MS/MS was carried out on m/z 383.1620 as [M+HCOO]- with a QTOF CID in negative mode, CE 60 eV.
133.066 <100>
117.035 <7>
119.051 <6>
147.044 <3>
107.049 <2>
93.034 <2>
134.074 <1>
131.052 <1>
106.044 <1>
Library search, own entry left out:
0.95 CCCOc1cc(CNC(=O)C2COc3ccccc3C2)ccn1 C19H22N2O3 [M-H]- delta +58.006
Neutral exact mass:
338.1630
Formula:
C20H22N2O3
Canonical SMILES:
CCNC(=O)c1cccc(CNC(=O)C2COc3ccccc3C2)c1
